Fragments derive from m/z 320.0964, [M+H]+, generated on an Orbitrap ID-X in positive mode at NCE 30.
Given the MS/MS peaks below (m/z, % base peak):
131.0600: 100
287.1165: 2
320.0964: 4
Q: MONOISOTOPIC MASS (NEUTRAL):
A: 319.0892
Q: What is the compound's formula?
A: C17H13N5S
Q: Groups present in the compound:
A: thioether; pyridine; imidazole
Q: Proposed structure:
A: c1cncc(-c2ccc(SCc3cn4ccccc4n3)nn2)c1
